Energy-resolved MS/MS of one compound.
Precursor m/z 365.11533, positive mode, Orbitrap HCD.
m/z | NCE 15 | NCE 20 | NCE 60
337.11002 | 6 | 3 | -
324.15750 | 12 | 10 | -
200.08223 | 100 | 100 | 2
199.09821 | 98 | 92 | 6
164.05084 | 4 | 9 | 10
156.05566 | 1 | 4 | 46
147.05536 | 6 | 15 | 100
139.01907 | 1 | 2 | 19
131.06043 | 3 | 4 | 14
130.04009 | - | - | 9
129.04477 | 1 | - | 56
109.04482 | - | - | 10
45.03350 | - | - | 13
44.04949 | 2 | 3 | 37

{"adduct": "[M+H]+", "fragments": "200.08223 C11H10N3O+; 156.05566 C9H6N3+; 131.06043 C8H7N2+; 129.04477 C8H5N2+; 44.04949 C2H6N+", "formula": "C18H13FN6O2", "smiles": "O=C(NCCn1nnc2ccc(F)cc2c1=O)c1cnc2ccccc2n1"}
